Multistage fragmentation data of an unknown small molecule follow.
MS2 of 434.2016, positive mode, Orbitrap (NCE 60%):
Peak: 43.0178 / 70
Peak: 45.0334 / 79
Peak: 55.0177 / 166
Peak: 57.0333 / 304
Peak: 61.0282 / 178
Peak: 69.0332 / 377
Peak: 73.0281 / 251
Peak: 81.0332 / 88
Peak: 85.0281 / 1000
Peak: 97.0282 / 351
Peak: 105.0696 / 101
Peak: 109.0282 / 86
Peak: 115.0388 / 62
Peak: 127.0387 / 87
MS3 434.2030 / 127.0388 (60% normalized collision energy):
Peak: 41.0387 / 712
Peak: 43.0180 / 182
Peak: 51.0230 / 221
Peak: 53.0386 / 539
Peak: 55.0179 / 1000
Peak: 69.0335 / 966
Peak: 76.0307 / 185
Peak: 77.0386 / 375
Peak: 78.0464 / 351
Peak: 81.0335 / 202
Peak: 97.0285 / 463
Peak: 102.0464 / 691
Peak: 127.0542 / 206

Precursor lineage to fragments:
C19H32NO10+, minus C13H25NO7 gives C6H7O3+
adduct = [M+NH4]+
formula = C19H28O10
class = Carbohydrates and carbohydrate conjugates
np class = Shikimates and Phenylpropanoids > Phenylethanoids (C6-C2) > Phenylethanoids
name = 2-Phenylethyl beta-primeveroside
smiles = OC1COC(OCC2OC(OCCc3ccccc3)C(O)C(O)C2O)C(O)C1O
